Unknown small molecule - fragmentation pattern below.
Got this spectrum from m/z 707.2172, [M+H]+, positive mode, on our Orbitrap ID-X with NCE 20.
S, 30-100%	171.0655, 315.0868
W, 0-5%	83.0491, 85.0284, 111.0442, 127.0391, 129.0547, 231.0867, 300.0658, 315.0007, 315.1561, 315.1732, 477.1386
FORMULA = C33H38O17
SMILES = COc1ccc(-c2cc(=O)c3c(O)c(OC)c(OC4OC(COC5OC(C)C(O)C(OC(C)=O)C5OC(C)=O)C(O)C(O)C4O)cc3o2)cc1
NAME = Isolinariinn C
